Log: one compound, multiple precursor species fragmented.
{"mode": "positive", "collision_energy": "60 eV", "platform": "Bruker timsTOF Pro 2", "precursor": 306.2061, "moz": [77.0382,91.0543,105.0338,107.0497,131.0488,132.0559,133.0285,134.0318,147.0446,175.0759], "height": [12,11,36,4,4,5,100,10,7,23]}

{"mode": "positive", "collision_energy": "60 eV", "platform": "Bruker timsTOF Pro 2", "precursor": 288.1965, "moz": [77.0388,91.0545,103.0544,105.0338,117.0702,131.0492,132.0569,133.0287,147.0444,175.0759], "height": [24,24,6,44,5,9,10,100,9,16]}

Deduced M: 305.1988 from 306.2061 as [M+H]+, 305.1998 from 288.1965 as [M+H-H2O]+.
FORMULA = C18H27NO3
FRAGMENTS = from the [M+H]+ precursor, 175.0759 C11H11O2+, 133.0285 C8H5O2+, 105.0338 C7H5O+, 91.0543 C7H7+, 77.0382 C6H5+
SMILES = c12cccc(C(=O)NC(C(C)C)C(C)(C)O)c1OCC2(C)C
